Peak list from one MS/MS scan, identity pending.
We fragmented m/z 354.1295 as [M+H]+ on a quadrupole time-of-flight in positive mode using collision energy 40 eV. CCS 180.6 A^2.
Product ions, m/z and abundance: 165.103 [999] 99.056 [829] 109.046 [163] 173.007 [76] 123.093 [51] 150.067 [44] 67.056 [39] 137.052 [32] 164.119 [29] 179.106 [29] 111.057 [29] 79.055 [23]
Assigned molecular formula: C16H20FN3O3S
What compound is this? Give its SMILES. Cc1nnc(CC2CCC(NS(=O)(=O)c3ccc(C)c(F)c3)C2)o1
